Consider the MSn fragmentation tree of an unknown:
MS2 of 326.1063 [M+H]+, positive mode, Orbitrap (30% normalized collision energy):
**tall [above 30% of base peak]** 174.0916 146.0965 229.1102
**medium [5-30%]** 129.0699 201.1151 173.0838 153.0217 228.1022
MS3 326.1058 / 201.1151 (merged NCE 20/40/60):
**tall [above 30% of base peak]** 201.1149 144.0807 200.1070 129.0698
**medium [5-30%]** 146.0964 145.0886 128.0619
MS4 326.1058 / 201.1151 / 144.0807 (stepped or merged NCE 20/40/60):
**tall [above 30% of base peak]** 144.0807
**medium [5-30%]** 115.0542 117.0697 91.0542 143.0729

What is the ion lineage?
C15H20NO5S+, minus C2H5O4S gives C13H15NO+, minus C3H5O gives C10H10N+
From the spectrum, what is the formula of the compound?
C15H19NO5S
Inferred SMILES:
CC(C(=O)N1CC(C(=O)O)C(c2ccccc2)C1)S(C)(=O)=O
